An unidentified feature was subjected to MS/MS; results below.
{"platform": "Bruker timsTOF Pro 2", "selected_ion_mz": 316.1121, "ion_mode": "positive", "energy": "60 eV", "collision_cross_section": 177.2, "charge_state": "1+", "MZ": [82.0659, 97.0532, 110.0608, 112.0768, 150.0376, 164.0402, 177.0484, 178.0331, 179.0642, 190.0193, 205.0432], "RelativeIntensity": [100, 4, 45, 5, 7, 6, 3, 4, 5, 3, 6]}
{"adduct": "[M+H]+", "formula": "C16H17N3O2S", "smiles": "CCc1nc(C)c(C(=O)Nc2nc3c(C)cc(C)cc3s2)o1"}
